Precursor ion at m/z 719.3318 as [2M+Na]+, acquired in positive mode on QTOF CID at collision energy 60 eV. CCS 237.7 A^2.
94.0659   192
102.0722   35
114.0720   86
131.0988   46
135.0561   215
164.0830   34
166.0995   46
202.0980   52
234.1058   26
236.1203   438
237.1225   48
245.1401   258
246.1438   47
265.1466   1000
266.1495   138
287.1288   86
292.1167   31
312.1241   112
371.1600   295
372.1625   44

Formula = C16H21FN6O2
Groups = amide, tertiary amine, pyrrolidine, pyrazole
Smiles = Cc1nc(CN2CC(F)CC2CNC(=O)c2n[nH]c3c2CCC3)no1
